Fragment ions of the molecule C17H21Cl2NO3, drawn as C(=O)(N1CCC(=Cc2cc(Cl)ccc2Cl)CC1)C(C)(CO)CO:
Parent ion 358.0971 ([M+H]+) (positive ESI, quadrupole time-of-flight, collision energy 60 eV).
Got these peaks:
+++ [30-100%]:
142.0785 [C11H10+],143.0862 [C11H11+],155.0857 [C12H11+],158.9770,162.0237 [C10H7Cl+],164.0261
++ [5-30%]:
163.0316 [C10H8Cl+],175.0320 [C11H8Cl+],177.0456 [C11H10Cl+],178.0545 [C11H11Cl+]
